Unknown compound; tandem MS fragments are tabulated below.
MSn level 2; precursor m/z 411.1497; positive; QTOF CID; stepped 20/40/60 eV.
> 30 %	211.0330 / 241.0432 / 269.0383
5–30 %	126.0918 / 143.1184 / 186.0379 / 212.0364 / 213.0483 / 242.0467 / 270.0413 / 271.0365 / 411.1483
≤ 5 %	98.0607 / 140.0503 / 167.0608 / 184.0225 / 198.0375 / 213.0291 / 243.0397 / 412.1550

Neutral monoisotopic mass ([M+H]+): 411.1497 - 1.0073 = 410.1424 Da
Tolerance 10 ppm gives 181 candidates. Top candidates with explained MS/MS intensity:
C14H22N10OS2 +1.2 ppm, 87%
C16H25F2N2O6P +1.4 ppm, 91%
C21H22N4O3S +2.8 ppm, 91%
Tie-break: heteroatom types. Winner C21H22N4O3S (+2.8 ppm, RDBE 13); runner-up C16H25F2N2O6P needs more element kinds.
Fragment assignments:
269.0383 C14H9N2O2S+, loss of C7H14N2O
241.0432 C13H9N2OS+, loss of C8H14N2O2
211.0330 C12H7N2S+, loss of C9H16N2O3
143.1184 C7H15N2O+, loss of C14H8N2O2S
126.0918 C7H12NO+, loss of C14H11N3O2S
Substructures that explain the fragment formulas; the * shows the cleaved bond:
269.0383 *C(=O)COc1ncnc2scc(-c3ccccc3)c12
241.0432 *COc1ncnc2scc(-c3ccccc3)c12
211.0330 *c1ncnc2scc(-c3ccccc3)c12
143.1184 *NCCCN1CCCC1=O
Answer: C21H22N4O3S, O=C(COc1ncnc2scc(-c3ccccc3)c12)NCCCN1CCCC1=O
